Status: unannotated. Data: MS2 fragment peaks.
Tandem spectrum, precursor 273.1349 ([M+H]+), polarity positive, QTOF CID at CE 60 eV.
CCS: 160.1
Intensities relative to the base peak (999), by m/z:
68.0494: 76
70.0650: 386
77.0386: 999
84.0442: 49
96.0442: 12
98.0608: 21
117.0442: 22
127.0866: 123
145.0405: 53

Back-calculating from [M+H]+, 273.1349 - 1.0073 yields a neutral mass of 272.1276 Da.
We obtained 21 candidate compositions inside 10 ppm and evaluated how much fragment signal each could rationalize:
C14H16N4O2 +1.1 ppm, 100%
C11H17FN4O3 -3.1 ppm, 99%
C9H17ClN8 +4.2 ppm, 98%
C12H21N2O3P -5.0 ppm, 99%
Both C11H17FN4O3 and C14H16N4O2 rationalize the MS/MS pattern to the same extent, and the correct formula is C14H16N4O2 (+1.1 ppm, RDBE 9).
How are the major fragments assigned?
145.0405 C8H5N2O+, loss of C6H12N2O
127.0866 C6H11N2O+, loss of C8H6N2O
84.0442 C4H6NO+, loss of C10H11N3O
77.0386 C6H5+, loss of C8H12N4O2; phenyl
70.0650 C4H8N+, loss of C10H9N3O2; pyrrolinium (proline/pyrrolidine immonium)
68.0494 C4H6N+, loss of C10H11N3O2
Fragment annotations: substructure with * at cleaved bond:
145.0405 *c1nc(-c2ccccc2)no1
127.0866 *N(C)C1CCN(C)C1=O
77.0386 *c1ccccc1
Pretty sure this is CN1CCC(N(C)c2nc(-c3ccccc3)no2)C1=O - formula checks out as C14H16N4O2.
